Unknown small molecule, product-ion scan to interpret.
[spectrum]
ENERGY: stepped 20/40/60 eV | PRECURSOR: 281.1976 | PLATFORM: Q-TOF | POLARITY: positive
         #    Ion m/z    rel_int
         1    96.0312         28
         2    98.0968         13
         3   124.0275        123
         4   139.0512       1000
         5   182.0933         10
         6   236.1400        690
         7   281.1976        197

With [M+H]+ as the ion type, we get M = 281.1976 - 1.0073 = 280.1903.
6 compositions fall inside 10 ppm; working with C14H24N4O2 (+1.4 ppm; RDBE 5).
Observed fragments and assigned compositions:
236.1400 C12H18N3O2+, loss of dimethylamine or ethylamine (C2H7N)
139.0512 C6H7N2O2+, loss of C8H18N2
124.0275 C5H4N2O2+, loss of C9H21N2
Interpreted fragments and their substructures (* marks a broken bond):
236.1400 *C1CCCN(C(=O)c2cc(OC)n(C)n2)CC1
139.0512 *C(=O)c1cc(OC)n(C)n1
Assigned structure COc1cc(C(=O)N2CCCC(N(C)C)CC2)nn1C; molecular formula C14H24N4O2.
